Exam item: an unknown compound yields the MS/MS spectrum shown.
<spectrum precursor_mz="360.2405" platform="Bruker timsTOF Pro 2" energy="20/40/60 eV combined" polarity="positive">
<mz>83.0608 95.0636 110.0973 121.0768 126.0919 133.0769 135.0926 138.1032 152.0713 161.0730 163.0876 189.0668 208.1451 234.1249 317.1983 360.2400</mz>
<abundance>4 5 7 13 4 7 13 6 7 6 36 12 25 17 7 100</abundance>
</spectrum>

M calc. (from [M+H]+): 360.2405 - 1.0073 = 359.2332 Da
Tolerance 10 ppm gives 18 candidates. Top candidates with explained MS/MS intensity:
C17H34N3O3P -1.5 ppm, 57%
C19H29N5O2 +3.1 ppm, 97%
C14H30ClN9 +5.4 ppm, 93%
C14H27F2N9 -7.0 ppm, 68%
C17H28F3N5 +9.9 ppm, 89%
Fragment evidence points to C19H29N5O2; deviation +3.1 ppm, 8 rings plus double bonds.
Fragment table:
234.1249 C12H16N3O2+, loss of C7H14N2
208.1451 C11H18N3O+, loss of C8H12N2O
189.0668 C10H9N2O2+, loss of C9H21N3
163.0876 C9H11N2O+, loss of C10H19N3O
152.0713 C8H10NO2+, loss of C11H20N4
135.0926 C8H11N2+, loss of C11H19N3O2
133.0769 C8H9N2+, loss of C11H21N3O2
121.0768 C7H9N2+, loss of C12H21N3O2
110.0973 C7H12N+, loss of C12H18N4O2
All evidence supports C19H29N5O2 with the connectivity CCN1C(=O)CCC(C(=O)NCC2=CCN(C)CC2)C1c1nccn1C.
